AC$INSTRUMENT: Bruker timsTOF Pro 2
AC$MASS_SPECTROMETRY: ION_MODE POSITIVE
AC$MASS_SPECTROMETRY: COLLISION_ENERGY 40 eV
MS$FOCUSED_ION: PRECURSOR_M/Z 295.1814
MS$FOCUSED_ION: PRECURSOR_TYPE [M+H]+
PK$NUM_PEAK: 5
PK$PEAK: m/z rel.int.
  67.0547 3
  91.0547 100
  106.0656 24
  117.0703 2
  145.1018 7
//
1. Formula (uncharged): C19H22N2O
2. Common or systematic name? 1-benzyl-N-[2-(pyridin-2-yl)ethyl]cyclobutane-1-carboxamide
3. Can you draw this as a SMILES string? O=C(NCCc1ccccn1)C1(Cc2ccccc2)CCC1
